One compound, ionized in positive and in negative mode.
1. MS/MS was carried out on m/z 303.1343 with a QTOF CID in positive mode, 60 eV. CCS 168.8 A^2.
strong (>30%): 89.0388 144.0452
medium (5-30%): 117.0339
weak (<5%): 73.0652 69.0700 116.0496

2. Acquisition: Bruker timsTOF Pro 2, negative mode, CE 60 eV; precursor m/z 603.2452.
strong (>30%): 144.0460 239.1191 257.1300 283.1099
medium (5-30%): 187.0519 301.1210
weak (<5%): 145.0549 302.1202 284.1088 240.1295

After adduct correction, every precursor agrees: 302.1270 from 303.1343 as [M+H]+; 302.1262 from 603.2452 as [2M-H]-.
What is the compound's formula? C16H18N2O4
Determine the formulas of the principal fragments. from the [M+H]+ precursor, 144.0452 C9H6NO+
Candidate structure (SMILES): CC(C)(CCC(=O)O)NC(=O)c1cc2ccccc2c(=O)[nH]1
